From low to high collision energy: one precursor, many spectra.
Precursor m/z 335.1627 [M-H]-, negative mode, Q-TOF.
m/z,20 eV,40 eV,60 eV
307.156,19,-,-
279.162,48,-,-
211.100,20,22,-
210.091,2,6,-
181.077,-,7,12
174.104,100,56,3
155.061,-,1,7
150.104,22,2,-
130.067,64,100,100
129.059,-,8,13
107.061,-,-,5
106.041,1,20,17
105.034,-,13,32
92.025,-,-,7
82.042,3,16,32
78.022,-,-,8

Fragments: 150.104 C8H12N3-, 106.041 C5H4N3-, 82.042 C3H4N3-
Formula: C18H20N6O
Name: N-(1-cyclopentyl-1H-pyrazol-5-yl)-1-(3-methylphenyl)-1H-1,2,3-triazole-4-carboxamide
Smiles: N(C(=O)c1cn(-c2cccc(C)c2)nn1)c1ccnn1C1CCCC1
